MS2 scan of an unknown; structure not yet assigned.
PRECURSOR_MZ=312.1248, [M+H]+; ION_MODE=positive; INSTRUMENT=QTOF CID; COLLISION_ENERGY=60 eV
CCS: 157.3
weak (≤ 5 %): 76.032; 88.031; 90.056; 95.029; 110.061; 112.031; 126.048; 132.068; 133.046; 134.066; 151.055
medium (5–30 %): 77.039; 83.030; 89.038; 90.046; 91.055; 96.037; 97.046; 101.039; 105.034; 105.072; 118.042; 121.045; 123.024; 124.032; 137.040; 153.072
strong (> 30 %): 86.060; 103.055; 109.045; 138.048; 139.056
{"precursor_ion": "C15H19FNO5+", "formula": "C15H18FNO5", "rdbe": "7", "groups": "carboxylic acid, amide, methoxy, benzene ring, morpholine, aryl fluoride", "smiles": "COc1cccc(CCC(=O)N2CCOC(C(=O)O)C2)c1F"}
